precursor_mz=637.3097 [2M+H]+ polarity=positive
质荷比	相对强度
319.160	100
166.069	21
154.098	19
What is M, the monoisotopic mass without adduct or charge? 318.1514
What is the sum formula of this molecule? C16H22N4OS
Notes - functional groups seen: amide, imidazole, thiazole
Structure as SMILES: Cc1csc(C2(NC(=O)CCc3cncn3C)CCCC2)n1
State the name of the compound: N-[1-(4-methyl-1,3-thiazol-2-yl)cyclopentyl]-3-(1-methyl-1H-imidazol-5-yl)propanamide
Instrument: Bruker timsTOF Pro 2
CE: 20/40/60 eV combined
CCS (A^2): 244.7
